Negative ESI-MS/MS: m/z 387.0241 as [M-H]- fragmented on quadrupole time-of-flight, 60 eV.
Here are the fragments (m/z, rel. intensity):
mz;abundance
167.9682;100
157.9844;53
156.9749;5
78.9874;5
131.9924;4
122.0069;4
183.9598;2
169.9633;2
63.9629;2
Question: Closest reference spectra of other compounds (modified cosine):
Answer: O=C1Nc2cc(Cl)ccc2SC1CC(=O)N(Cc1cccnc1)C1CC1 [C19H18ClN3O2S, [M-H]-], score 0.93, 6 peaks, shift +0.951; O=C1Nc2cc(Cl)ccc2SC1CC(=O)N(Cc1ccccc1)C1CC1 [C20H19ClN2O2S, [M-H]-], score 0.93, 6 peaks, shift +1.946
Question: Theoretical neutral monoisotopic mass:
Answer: 388.0318
Question: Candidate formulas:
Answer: C15H17ClN2O4S2 (-1.2 ppm), C22H10FO4P (+3.4 ppm), C15H15F2N2O2PS2 (+8.5 ppm); 234 CHNOPSFCl formulas within 10 ppm
Question: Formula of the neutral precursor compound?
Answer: C15H17ClN2O4S2
Question: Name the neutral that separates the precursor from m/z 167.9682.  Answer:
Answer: C8H13NO4S
Question: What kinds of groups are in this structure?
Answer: amide; lactam; sulfone; thioether; benzene ring; aryl chloride
Question: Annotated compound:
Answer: 2-(6-chloro-3-oxo-3,4-dihydro-2H-1,4-benzothiazin-2-yl)-N-(1,1-dioxo-1lambda6-thiolan-3-yl)-N-methylacetamide
Question: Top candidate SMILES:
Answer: C1C(N(C)C(=O)CC2Sc3ccc(Cl)cc3NC2=O)CCS1(=O)=O
